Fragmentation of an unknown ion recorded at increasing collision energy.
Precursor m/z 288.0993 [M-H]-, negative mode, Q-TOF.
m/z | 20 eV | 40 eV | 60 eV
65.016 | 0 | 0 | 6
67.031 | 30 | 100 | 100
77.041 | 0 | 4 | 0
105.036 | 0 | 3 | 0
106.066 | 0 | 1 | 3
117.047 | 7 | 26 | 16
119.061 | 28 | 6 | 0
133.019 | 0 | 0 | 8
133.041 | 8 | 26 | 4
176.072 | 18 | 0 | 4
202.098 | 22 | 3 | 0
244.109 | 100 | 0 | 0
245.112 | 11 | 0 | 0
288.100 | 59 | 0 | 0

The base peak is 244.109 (C13H14N3O2-) when the collision energy is low and 67.031 (C3H3N2-) when it is high.
Q: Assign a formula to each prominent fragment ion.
244.109 C13H14N3O2-; 202.098 C11H12N3O-; 176.072 C10H10NO2-; 133.041 C7H5N2O-; 119.061 C7H7N2-; 117.047 C7H5N2-; 67.031 C3H3N2-
State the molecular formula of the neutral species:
C14H15N3O4
Structure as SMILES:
O=C(O)c1cnn(C2CCCN(C(=O)c3ccco3)C2)c1
What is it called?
1-[1-(furan-2-carbonyl)piperidin-3-yl]-1H-pyrazole-4-carboxylic acid
